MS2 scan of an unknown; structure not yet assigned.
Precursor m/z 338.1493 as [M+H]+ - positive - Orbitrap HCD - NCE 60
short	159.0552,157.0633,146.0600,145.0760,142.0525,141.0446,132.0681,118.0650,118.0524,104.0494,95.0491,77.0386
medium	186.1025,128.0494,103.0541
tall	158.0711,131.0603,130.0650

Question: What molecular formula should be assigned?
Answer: C19H19N3O3
Question: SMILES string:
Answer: CC(C)n1nccc1-c1ncccc1COc1cccc(O)c1C=O
Question: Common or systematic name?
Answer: Voxelotor
